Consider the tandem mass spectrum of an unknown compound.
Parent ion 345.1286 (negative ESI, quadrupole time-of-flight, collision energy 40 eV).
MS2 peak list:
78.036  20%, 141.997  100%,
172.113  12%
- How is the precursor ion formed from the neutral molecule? [M-H]-
- Elemental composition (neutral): C18H22N2O3S
- In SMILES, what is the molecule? COc1ccccc1C1(CNS(=O)(=O)c2cccnc2)CCCC1
